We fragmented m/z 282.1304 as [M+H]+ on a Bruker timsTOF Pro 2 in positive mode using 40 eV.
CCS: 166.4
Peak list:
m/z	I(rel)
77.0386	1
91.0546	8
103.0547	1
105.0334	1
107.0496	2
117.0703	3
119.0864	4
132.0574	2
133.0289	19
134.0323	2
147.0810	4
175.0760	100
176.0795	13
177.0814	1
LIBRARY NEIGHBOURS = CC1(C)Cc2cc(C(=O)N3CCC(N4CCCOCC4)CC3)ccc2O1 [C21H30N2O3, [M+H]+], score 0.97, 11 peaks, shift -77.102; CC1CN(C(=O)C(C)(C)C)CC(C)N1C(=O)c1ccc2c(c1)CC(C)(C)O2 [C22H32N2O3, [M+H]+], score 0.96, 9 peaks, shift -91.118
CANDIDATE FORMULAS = C15H17F2NO2 (+1.4 ppm), C18H19NS (-2.5 ppm), C9H19N3O7 (+2.9 ppm); 18 CHNOPSFCl formulas within 10 ppm
FORMULA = C15H17F2NO2
FRAGMENTS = 175.0760 C11H11O2+, 133.0289 C8H5O2+, 91.0546 C7H7+
SMILES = CC1(C)Cc2cc(C(=O)NC3CC3C(F)F)ccc2O1
NAME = N-[(1S,2S)-2-(difluoromethyl)cyclopropyl]-2,2-dimethyl-2,3-dihydro-1-benzofuran-5-carboxamide
